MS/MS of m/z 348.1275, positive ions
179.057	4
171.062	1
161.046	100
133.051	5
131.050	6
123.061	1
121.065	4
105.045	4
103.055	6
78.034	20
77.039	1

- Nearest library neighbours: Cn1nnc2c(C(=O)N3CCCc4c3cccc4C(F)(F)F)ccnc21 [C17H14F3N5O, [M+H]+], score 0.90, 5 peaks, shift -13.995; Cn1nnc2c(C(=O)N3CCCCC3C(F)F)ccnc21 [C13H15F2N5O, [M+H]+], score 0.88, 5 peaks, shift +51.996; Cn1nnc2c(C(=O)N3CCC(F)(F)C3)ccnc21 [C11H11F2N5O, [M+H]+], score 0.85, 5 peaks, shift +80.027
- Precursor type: [M+H]+
- Write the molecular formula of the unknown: C16H15F2N5O2
- Identify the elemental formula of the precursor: C16H16F2N5O2+
- Fragment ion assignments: 121.065 C8H9O+; 103.055 C8H7+
- Compound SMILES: Cn1nnc2c(C(=O)NCCc3ccccc3OC(F)F)ccnc21
- Instrument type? Bruker timsTOF Pro 2
- Collision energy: 40 eV
- CCS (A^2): 172.9
